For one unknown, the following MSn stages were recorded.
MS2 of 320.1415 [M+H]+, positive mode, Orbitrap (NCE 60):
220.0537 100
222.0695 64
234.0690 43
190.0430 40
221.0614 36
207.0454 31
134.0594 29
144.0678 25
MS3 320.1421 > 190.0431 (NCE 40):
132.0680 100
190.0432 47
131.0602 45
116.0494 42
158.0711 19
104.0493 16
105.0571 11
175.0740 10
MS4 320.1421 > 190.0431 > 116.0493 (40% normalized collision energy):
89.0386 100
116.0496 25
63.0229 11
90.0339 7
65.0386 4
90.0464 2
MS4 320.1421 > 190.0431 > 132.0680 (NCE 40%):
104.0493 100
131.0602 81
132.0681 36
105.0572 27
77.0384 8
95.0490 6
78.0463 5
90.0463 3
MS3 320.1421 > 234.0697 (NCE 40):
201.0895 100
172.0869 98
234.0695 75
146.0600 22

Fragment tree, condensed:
C16H22N3O2S+ -(C7H14O2)-> C9H8N3S+
C16H22N3O2S+ -(C5H10O)-> C11H12N3OS+
Composition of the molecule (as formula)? C16H21N3O2S. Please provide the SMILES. COc1ccccc1-c1nnc(SCC(=O)C(C)(C)C)n1C.
